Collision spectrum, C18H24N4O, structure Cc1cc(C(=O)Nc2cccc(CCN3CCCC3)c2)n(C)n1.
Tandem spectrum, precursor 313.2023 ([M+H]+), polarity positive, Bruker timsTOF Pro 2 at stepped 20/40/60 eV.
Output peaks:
strong (>30%): 84.081 [C5H10N+] 313.203 [C18H25N4O+]
medium (5-30%): 97.076 [C5H9N2+] 123.056 [C6H7N2O+] 128.050 [C9H6N+]
weak (<5%): 146.061 [C9H8NO+] 242.129 [C14H16N3O+]
Collision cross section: 177.5
